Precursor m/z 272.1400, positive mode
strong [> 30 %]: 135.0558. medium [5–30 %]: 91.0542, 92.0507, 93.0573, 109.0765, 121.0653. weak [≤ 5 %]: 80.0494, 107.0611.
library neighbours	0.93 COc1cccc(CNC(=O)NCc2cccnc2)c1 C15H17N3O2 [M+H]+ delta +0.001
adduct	[M+H]+
candidate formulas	C7H19ClFN7O (+1.3 ppm), C12H18FN3O3 (-1.8 ppm), C15H17N3O2 (+2.4 ppm), C7H22ClN7S (-6.9 ppm); 18 CHNOPSFCl formulas within 10 ppm
formula	C15H17N3O2
fragments	135.0558 C7H7N2O+, 93.0573 C6H7N+, 91.0542 C7H7+
diagnostic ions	91.0542 = benzyl/tropylium
smiles	COc1ccccc1CNC(=O)NCc1cccnc1
instrument	Bruker timsTOF Pro 2
collision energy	40 eV
ccs	163.8
